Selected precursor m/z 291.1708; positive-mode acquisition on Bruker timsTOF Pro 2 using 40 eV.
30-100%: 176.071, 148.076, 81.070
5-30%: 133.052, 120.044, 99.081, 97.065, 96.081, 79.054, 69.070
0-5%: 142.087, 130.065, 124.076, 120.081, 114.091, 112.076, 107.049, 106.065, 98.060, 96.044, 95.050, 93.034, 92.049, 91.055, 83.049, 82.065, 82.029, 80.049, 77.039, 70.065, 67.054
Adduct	[M+H]+
Formula	C16H22N2O3
Smiles	CN1CCOc2ccc(C(=O)N3CCC(CCO)C3)cc21
Name	2-[1-(4-methyl-3,4-dihydro-2H-1,4-benzoxazine-6-carbonyl)pyrrolidin-3-yl]ethan-1-ol
